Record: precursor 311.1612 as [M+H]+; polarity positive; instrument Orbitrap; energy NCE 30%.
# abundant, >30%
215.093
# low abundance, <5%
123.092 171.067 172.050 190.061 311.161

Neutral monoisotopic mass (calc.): 310.1542. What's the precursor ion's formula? C16H19N6O+. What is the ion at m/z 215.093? C11H11N4O+. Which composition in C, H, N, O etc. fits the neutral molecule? C16H18N6O. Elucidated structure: n1c(C)cc(C)n1CCNC(=O)c1cc(-c2ccccn2)n[nH]1.
